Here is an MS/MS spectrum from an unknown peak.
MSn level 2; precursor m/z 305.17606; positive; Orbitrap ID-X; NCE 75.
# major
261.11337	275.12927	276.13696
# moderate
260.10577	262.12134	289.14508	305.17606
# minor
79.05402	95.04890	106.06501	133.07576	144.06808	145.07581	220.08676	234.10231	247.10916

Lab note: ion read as [M+H]+, so M = 305.17606 - 1.0073 = 304.1688 Da.
Even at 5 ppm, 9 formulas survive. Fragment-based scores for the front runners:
C19H20N4 0.0 ppm, 99%
C11H21F5N4 +0.5 ppm, 92%
C15H25FO5 +0.6 ppm, 93%
C9H18F2N10 +1.3 ppm, 98%
Scoring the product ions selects C19H20N4 (mass error 0.0 ppm, RDBE 12).
Fragment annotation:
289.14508 C18H17N4+, loss of CH4
276.13696 C17H16N4+, loss of C2H5
275.12927 C17H15N4+, loss of C2H6
262.12134 C16H14N4+, loss of C3H7
261.11337 C16H13N4+, loss of C3H8
260.10577 C16H12N4+, loss of C3H9
144.06808 C9H8N2+, loss of C10H13N2
133.07576 C8H9N2+, loss of C11H12N2
Substructures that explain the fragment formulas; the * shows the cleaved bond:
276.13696 *Cc1nc2c(C)cc(-c3nc4ccccc4n3C)cc2[nH]1
275.12927 *Cc1nc2c(C)cc(-c3nc4ccccc4n3C)cc2[nH]1
262.12134 *c1nc2c(C)cc(-c3nc4ccccc4n3C)cc2[nH]1
261.11337 *c1nc2c(C)cc(-c3nc4ccccc4n3C)cc2[nH]1
Verdict: CCCc1nc2c(C)cc(-c3nc4ccccc4n3C)cc2[nH]1 (formula C19H20N4).
